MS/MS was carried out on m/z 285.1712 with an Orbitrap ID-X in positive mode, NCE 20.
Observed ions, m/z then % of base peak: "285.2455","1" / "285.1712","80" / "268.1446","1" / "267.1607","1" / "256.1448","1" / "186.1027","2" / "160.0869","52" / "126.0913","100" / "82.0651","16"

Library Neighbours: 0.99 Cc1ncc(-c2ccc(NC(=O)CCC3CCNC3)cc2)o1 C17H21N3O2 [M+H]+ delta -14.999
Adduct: [M+H]+
Neutral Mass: 284.1637
Formula: C16H20N4O
Precursor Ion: C16H21N4O+
Fragments: 160.0869 C9H10N3+, 126.0913 C7H12NO+, 82.0651 C5H8N+
Smiles: O=C(CCC1CCNC1)Nc1ccc(-n2cccn2)cc1
